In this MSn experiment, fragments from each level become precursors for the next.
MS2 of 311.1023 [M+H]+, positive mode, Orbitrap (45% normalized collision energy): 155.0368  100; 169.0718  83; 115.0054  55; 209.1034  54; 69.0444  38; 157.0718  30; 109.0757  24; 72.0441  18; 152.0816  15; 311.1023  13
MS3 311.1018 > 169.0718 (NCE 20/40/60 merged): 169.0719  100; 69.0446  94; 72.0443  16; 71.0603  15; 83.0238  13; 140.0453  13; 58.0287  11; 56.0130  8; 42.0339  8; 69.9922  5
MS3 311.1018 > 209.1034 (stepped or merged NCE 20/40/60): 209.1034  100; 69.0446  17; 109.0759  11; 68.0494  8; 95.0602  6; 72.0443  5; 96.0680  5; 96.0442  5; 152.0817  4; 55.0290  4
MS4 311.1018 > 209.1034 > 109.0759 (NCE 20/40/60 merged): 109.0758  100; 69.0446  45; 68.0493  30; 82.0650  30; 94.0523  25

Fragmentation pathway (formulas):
C12H16ClN6O2+ -(C6H7ClN2)-> C6H9N4O2+
C12H16ClN6O2+ -(C3H3ClN2)-> C9H13N4O2+ -(C3H4N2O2)-> C6H9N2+
Q: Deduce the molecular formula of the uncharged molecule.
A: C12H15ClN6O2
Q: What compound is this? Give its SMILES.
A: COc1nc(OC)nc(N2CC(Cn3cc(Cl)cn3)C2)n1
